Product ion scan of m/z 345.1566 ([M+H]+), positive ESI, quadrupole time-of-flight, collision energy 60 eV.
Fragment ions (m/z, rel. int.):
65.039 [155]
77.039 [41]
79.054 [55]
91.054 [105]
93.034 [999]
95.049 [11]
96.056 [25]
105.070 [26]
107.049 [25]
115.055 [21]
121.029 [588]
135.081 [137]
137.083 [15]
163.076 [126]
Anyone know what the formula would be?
C17H20N4O4
Canonical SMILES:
CCCOc1cccc(C(=O)N2Cc3nnc(C)n3CC2C(=O)O)c1
